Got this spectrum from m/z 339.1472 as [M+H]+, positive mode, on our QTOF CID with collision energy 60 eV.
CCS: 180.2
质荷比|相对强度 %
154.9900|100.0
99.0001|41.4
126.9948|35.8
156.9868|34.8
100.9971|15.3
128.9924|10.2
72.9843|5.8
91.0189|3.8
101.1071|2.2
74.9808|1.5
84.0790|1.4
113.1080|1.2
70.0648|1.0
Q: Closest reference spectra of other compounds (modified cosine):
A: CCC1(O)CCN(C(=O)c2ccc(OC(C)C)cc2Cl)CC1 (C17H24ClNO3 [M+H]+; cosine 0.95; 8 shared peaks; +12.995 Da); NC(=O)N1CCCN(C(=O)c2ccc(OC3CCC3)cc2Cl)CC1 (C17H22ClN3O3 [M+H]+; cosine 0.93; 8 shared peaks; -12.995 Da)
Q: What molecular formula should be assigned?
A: C17H23ClN2O3
Q: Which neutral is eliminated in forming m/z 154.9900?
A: C10H20N2O
Q: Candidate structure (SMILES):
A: O=C(c1ccc(O)c(Cl)c1)N1CCCN(C2CCOCC2)CC1
